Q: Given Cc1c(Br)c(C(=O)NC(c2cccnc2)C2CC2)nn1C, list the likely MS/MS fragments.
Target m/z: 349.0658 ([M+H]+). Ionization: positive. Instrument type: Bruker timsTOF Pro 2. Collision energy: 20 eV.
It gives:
349.0663 ... 77
217.9930 ... 5
200.9662 ... 25
132.0812 ... 100
130.0659 ... 23
117.0575 ... 4
CCS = 180.4
